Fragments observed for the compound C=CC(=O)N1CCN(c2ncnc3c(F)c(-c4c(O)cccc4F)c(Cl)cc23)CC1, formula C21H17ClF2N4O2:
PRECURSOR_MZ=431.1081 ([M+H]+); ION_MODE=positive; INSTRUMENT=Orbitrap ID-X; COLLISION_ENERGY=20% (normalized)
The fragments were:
70.0648|4 123.0912|5 124.0752|34 431.1080|100
